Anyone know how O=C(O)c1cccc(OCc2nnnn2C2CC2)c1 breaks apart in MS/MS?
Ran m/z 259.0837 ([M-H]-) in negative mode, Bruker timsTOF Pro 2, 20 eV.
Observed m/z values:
High [30-100%]: 93.0335 [C6H5O-]; 175.0626 [C8H7N4O-]; 259.0831 [C12H11N4O3-] | Mid [5-30%]: 92.0257 [C4H2N3-]; 132.0452; 136.0162; 143.0478; 176.0372
